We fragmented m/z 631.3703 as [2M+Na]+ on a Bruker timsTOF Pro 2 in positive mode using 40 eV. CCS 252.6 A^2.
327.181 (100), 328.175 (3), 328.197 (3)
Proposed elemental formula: C16H24N4O2
